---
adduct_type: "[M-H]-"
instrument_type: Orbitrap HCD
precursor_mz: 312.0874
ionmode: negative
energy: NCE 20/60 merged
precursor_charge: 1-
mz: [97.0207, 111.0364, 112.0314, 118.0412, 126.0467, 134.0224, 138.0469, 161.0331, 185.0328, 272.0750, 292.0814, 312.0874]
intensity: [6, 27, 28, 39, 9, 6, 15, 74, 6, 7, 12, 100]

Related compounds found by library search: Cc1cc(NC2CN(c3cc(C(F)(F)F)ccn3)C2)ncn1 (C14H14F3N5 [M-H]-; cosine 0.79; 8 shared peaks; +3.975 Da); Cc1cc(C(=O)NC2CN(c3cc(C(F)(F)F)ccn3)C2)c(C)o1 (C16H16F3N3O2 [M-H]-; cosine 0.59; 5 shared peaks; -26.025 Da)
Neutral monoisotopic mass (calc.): 313.0951
Proposed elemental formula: C13H11F4N5
Which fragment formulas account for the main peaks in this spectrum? 292.0814 C13H9F3N5-, 272.0750 C13H8F2N5-, 161.0331 C6H4F3N2-, 138.0469 C6H5FN3-, 126.0467 C5H5FN3-, 118.0412 C6H4N3-, 112.0314 C4H3FN3-, 111.0364 C5H4FN2-
Neutral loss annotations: FH (hydrogen fluoride) to 292.0814
Predicted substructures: pyridine, pyrimidine, trifluoromethyl, aryl fluoride
Candidate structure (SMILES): n1cncc(F)c1NC1CN(c2cc(C(F)(F)F)ccn2)C1
